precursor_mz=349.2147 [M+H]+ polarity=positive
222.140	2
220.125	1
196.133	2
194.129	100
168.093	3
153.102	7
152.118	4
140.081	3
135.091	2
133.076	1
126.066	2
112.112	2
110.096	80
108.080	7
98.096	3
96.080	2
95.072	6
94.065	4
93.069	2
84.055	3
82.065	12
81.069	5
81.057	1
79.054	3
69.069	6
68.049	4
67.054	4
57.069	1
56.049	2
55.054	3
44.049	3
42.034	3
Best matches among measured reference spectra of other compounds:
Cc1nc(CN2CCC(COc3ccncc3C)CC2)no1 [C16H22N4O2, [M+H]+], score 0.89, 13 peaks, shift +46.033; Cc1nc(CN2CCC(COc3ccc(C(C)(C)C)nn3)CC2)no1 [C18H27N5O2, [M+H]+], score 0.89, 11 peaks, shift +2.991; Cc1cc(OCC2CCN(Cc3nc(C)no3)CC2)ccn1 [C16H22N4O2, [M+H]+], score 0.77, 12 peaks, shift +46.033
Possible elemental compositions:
C17H25FN6O (+0.1 ppm), C18H33ClO4 (+2.0 ppm), C16H32N2O4S (-2.5 ppm), C22H27F3 (+2.7 ppm); 16 CHNOPSFCl formulas within 5 ppm
Neutral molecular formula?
C17H25FN6O
Write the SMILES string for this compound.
n1oc(C)nc1CN1CCC(CN(C)c2ncnc(CC)c2F)CC1
Instrument:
Orbitrap ID-X
Collision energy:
60% (normalized)
